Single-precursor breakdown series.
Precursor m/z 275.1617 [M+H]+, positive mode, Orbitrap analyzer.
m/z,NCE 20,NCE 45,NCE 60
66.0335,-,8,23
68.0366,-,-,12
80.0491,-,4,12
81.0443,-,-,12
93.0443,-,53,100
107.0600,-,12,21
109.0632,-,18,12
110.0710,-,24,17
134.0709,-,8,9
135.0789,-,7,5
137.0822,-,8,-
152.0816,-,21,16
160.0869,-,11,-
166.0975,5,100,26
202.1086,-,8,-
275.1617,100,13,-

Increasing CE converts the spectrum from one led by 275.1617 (C13H19N6O+) to one led by 93.0443 (C5H5N2+).
- Give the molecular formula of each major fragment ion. 166.0975 C8H12N3O+; 160.0869 C9H10N3+; 152.0816 C7H10N3O+; 110.0710 C5H8N3+; 109.0632 C5H7N3+; 107.0600 C6H7N2+; 93.0443 C5H5N2+; 81.0443 C4H5N2+
- Top-ranked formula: C13H18N6O
- Deduced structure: Cc1cc(N2CC(c3n[nH]c(C)n3)C2)nc(COC)n1
